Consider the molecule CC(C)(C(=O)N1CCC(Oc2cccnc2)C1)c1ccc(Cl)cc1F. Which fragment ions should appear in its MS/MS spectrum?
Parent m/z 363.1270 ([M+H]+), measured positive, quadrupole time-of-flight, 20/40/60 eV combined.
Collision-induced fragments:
96.045 -> I=60 / 110.097 -> I=5 / 143.007 -> I=42 / 171.038 -> I=42 / 268.090 -> I=15 / 363.127 -> I=100
